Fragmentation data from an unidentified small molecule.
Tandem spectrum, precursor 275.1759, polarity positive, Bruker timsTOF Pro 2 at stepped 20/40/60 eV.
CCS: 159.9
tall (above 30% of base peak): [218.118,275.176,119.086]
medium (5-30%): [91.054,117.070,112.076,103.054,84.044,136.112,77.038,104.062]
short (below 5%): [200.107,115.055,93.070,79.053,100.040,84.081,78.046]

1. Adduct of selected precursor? [M+H]+
2. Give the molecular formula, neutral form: C16H22N2O2
3. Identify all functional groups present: amide; lactam; benzene ring
4. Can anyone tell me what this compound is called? 1-ethyl-N-[2-(3-methylphenyl)ethyl]-5-oxopyrrolidine-3-carboxamide
5. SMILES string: CCN1CC(C(=O)NCCc2cccc(C)c2)CC1=O
